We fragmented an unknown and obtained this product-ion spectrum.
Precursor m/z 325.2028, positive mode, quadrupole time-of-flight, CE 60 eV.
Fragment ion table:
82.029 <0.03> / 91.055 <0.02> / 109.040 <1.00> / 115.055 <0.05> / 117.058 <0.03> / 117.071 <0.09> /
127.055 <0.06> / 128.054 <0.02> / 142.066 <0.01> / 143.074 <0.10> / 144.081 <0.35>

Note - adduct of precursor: [M+H]+
Identify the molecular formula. C19H24N4O
Top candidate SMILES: Cc1c(C(=O)NCCc2c[nH]c3ccccc23)cnn1C(C)(C)C
